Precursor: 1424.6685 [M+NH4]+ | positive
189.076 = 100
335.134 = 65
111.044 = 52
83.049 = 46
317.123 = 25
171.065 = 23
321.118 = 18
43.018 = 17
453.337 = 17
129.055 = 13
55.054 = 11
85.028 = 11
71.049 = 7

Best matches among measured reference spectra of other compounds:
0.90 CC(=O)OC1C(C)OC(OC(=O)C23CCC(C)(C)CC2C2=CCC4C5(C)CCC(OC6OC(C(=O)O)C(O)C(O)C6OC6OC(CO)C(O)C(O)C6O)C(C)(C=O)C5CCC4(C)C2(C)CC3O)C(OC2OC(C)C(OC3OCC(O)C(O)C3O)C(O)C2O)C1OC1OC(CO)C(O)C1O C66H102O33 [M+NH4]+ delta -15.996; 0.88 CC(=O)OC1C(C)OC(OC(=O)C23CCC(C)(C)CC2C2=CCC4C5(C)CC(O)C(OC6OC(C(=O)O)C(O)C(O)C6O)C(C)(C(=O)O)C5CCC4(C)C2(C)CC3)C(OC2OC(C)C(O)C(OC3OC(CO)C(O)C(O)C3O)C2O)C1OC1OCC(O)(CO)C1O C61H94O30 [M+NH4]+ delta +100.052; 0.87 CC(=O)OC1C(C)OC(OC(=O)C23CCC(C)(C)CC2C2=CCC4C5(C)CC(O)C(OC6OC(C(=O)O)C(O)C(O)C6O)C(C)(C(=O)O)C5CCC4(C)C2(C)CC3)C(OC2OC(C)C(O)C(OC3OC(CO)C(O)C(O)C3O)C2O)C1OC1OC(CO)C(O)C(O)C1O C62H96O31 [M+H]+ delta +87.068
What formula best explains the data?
C66H102O32
Fragmentation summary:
189.076 C8H13O5+, 171.065 C8H11O4+, 83.049 C5H7O+
To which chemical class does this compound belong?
Lipids and lipid-like molecules > Prenol lipids > Terpene glycosides
NP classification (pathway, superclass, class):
Terpenoids; Triterpenoids; Oleanane triterpenoids
Notes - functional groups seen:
carboxylic acid; ester; aldehyde; alcohol; glycoside
Inferred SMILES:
CC(=O)OC1C(C)OC(OC(=O)C23CCC(C)(C)CC2C2=CCC4C5(C)CCC(OC6OC(C(=O)O)C(O)C(O)C6OC6OC(CO)C(O)C(O)C6O)C(C)(C=O)C5CCC4(C)C2(C)CC3)C(OC2OC(C)C(OC3OCC(O)C(O)C3O)C(O)C2O)C1OC1OC(CO)C(O)C1O
From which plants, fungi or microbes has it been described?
Gypsophila vaccaria
Which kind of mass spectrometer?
Orbitrap ID-X, MSn scans merged into one pseudo-MS2
CE:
NCE 15/20/40/60 merged
